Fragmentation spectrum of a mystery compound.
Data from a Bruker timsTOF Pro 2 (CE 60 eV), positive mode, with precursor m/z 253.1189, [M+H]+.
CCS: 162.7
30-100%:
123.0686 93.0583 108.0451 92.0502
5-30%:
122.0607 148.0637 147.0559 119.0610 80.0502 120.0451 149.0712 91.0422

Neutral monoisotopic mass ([M+H]+): 253.1189 - 1.0073 = 252.1116 Da
How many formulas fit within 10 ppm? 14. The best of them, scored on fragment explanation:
C12H16N2O4 +2.4 ppm, 100%
C10H18F2N2OS +3.3 ppm, 46%
C10H13FN6O -7.4 ppm, 100%
Rather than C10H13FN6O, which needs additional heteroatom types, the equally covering C12H16N2O4 is selected (+2.4 ppm, RDBE 6).
Main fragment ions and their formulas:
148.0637 C8H8N2O+, loss of C4H9O3
147.0559 C8H7N2O+, loss of C4H10O3
123.0686 C7H9NO+, loss of C5H8NO3
122.0607 C7H8NO+, loss of C5H9NO3
119.0610 C7H7N2+, loss of C5H10O4
108.0451 C6H6NO+, loss of C6H11NO3
93.0583 C6H7N+, loss of C6H10NO4
92.0502 C6H6N+, loss of C6H11NO4
80.0502 C5H6N+, loss of C7H11NO4
For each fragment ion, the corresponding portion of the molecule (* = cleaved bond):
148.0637 *CNC(=O)c1cncc(C*)c1
147.0559 *CNC(=O)c1cncc(C*)c1
123.0686 *c1cncc(COC)c1
122.0607 *c1cncc(COC)c1
Taken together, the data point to c1c(COC)cncc1C(=O)NCC(C)C(=O)O (C12H16N2O4).
